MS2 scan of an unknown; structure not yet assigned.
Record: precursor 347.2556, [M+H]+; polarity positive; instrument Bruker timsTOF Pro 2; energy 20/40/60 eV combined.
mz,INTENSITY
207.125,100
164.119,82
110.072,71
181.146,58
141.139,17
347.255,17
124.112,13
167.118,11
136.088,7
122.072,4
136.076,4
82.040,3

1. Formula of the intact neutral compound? C18H30N6O
2. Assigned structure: CC(C)C(NC(=O)NC1CCN(C2CC2)CC1)c1nnc2n1CCC2
